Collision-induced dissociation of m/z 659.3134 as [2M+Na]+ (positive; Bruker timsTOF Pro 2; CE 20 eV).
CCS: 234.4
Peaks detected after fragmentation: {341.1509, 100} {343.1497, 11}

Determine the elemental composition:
C14H26N2O4S
Major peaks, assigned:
341.1509 C14H26N2NaO4S+
